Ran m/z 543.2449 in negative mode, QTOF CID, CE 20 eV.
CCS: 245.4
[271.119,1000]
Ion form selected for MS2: [2M-H]-
If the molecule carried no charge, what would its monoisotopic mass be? 272.1273
Formula: C14H16N4O2
Precursor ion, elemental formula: C28H31N8O4-
Identify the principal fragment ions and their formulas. 271.119 C14H15N4O2-
